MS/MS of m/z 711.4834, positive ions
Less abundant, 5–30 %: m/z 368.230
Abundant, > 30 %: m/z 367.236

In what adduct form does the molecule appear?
[2M+Na]+
Neutral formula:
C21H32N2O2
Annotate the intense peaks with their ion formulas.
367.236 C21H32N2NaO2+
Instrument:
Bruker timsTOF Pro 2
Collision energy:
20 eV
CCS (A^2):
264.6
